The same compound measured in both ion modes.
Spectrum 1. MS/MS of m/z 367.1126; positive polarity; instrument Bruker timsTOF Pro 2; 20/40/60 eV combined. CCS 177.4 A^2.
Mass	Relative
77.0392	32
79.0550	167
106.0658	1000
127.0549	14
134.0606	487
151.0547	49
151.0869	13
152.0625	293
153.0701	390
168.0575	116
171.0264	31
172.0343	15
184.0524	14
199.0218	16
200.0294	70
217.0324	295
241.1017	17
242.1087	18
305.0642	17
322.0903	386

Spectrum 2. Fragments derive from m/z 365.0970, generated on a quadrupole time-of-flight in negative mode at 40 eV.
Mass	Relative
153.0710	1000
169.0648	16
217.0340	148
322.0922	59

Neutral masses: 366.1053 from 367.1126 as [M+H]+, 366.1043 from 365.0970 as [M-H]-.
1. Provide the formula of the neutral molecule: C20H18N2O3S
2. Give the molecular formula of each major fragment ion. from the [M-H]- precursor, 322.0922 C19H16NO2S-; 217.0340 C12H9O2S-; 153.0710 C12H9-
3. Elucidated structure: NC(=O)C(NS(=O)(=O)c1ccccc1-c1ccccc1)c1ccccc1
